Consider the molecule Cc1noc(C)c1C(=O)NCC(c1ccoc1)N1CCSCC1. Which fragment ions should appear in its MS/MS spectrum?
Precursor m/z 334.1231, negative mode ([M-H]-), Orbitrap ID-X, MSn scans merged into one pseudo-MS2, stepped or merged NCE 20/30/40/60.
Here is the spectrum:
- Abundant [above 30% of base peak]: 334.1234 [C16H20N3O3S-] 41.9983 [CNO-] 139.0512 [C6H7N2O2-] 274.1198 [C14H16N3O3-]
- Less abundant [5-30%]: 151.0511 [C7H7N2O2-] 96.0454 [C5H6NO-] 109.0408 [C5H5N2O-] 134.0610 [C8H8NO-] 65.9983 94.0662 [C6H8N-] 108.0453 [C6H6NO-] 120.0457 [C7H6NO-]
